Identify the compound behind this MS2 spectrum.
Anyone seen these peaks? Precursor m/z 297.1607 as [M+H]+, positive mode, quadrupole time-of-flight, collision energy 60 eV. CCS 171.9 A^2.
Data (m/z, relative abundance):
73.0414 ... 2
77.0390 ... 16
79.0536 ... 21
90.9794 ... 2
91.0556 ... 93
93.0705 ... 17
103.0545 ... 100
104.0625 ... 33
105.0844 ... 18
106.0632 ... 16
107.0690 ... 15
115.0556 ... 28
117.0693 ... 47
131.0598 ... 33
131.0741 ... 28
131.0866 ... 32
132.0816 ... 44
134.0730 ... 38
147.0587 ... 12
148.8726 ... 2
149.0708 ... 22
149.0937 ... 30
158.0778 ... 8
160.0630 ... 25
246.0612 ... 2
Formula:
C18H20N2O2
Q: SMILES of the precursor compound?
COc1ccc(C)cc1C(C)Nc1ccc2c(c1)C(=O)NC2
